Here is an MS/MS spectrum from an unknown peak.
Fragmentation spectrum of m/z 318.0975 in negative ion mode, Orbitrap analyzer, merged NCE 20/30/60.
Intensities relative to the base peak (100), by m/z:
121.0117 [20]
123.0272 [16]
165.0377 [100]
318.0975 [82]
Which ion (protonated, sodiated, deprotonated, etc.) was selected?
[M-H]-
Predicted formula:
C17H18FNO2S
Identify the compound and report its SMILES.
O=C(NCc1ccc(F)cc1)C1(c2cccs2)CCOCC1
